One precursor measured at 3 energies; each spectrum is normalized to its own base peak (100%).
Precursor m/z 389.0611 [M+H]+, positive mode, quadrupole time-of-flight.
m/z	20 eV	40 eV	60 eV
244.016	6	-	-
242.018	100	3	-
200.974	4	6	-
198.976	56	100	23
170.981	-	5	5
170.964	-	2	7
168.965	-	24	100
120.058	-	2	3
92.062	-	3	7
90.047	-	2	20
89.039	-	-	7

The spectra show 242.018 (C10H13BrNO+) as the strongest signal at low energy, with 168.965 (C7H6Br+) taking its place at high energy.
{"fragments": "242.018 C10H13BrNO+; 198.976 C8H8BrO+; 168.965 C7H6Br+; 90.047 C7H6+", "formula": "C17H17BrN4O2", "smiles": "COc1ccc(Br)cc1CN(C)Cc1nc(-c2ccccn2)no1"}
